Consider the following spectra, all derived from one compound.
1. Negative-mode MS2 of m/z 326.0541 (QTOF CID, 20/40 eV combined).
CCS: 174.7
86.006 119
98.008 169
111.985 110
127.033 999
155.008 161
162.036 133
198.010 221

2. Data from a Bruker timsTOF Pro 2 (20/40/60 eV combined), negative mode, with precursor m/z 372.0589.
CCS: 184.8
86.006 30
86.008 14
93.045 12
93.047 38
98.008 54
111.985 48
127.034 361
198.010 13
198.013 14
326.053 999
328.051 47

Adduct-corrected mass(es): 327.0614 from 326.0541 as [M-H]-, 327.0607 from 372.0589 as [M+HCOO]-.
Formula	C14H15ClFN3OS
Fragments	from the [M+HCOO]- precursor, 326.053 C14H14ClFN3OS-, 127.034 C5H7N2S-
Smiles	Cc1ncc(CNC(=O)NC(C)c2ccc(F)cc2Cl)s1
